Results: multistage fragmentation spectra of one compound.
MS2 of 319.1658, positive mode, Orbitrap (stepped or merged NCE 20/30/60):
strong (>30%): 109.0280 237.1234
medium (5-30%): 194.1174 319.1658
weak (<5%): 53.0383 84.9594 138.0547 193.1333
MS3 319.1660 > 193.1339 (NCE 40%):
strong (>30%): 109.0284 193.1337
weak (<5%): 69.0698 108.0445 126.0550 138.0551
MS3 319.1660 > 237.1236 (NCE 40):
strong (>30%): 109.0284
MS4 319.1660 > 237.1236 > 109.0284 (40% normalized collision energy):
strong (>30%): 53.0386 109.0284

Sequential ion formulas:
C17H23N2O4+ -(C6H6O3)-> C11H17N2O+
C17H23N2O4+ -(C5H6O)-> C12H17N2O3+ -(C6H12N2O)-> C6H5O2+
{"adduct": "[M+H]+", "formula": "C17H22N2O4", "smiles": "Cc1ccc(C(=O)NCC(C)(C)CNC(=O)c2ccc(C)o2)o1"}
